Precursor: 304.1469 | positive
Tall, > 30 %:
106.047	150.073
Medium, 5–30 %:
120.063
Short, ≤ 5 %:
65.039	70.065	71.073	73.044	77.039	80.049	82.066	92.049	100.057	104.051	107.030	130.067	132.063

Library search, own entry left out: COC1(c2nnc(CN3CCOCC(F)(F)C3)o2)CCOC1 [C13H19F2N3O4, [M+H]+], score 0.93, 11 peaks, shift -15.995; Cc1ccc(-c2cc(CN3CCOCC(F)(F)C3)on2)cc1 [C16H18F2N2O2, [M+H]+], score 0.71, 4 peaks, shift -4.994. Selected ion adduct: [M+H]+. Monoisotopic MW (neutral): 303.1394. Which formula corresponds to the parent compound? C13H19F2N3O3. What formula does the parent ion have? C13H20F2N3O3+. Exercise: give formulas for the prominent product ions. 150.073 C6H10F2NO+, 120.063 C5H8F2N+, 106.047 C4H6F2N+. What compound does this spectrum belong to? 6,6-difluoro-4-{[5-(oxan-3-yl)-1,3,4-oxadiazol-2-yl]methyl}-1,4-oxazepane. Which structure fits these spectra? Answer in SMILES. FC1(F)COCCN(Cc2nnc(C3CCCOC3)o2)C1. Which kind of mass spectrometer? Bruker timsTOF Pro 2. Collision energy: 60 eV. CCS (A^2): 165.9.
